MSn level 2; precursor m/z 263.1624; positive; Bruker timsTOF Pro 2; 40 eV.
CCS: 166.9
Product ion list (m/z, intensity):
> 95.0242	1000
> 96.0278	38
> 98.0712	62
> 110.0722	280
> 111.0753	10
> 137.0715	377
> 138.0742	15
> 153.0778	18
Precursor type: [M+H]+. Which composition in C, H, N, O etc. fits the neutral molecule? C12H18N6O. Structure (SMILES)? c1(CNC(=O)c2ccn(C(C)C)n2)nnc(C)n1C.
